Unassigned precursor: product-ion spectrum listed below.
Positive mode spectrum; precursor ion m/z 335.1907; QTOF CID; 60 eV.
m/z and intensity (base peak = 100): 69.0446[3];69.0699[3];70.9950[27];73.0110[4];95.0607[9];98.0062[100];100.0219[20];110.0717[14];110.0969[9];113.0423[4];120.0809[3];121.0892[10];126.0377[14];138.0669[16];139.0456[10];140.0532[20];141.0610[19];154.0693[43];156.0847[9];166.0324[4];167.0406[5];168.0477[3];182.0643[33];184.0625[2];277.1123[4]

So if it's [M+H]+, the molecule itself is 335.1907 - 1.0073 = 334.1834 Da.
There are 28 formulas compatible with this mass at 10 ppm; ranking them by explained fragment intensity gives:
C17H26N4OS +2.1 ppm, 99%
C14H27FN4O2S -1.4 ppm, 97%
C15H31N2O2PS -2.9 ppm, 90%
C10H23FN10S +6.7 ppm, 85%
C14H30N4OS2 -8.0 ppm, 82%
best_formula=C17H26N4OS ppm_error=+2.1 rdbe=7
Going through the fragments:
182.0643 C9H12NOS+, loss of C8H15N3
154.0693 C8H12NS+, loss of C9H15N3O
140.0532 C7H10NS+, loss of C10H17N3O
100.0219 C4H6NS+, loss of C13H21N3O
98.0062 C4H4NS+, loss of C13H23N3O
Substructure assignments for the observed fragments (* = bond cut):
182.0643 *C(=O)c1sc(C(C)(C)C)nc1C
154.0693 *c1sc(C(C)(C)C)nc1C
100.0219 *c1nc(C)c(*)s1
98.0062 *c1nc(C)c(*)s1
Verdict: 2-tert-butyl-N-[3,5-dimethyl-1-(propan-2-yl)-1H-pyrazol-4-yl]-4-methyl-1,3-thiazole-5-carboxamide, formula C17H26N4OS, SMILES Cc1nc(C(C)(C)C)sc1C(=O)Nc1c(C)nn(C(C)C)c1C.
